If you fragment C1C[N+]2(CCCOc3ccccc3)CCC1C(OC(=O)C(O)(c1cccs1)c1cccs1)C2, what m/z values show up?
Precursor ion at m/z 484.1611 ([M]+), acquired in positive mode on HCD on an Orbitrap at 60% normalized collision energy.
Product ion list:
strong (>30%): 107.049 124.112 140.107 262.180
medium (5-30%): 70.065 79.054 96.081 110.990 122.096 128.107 135.080 152.143 168.138 194.993 216.138
weak (<5%): 44.049 58.065 95.049 98.096 142.123
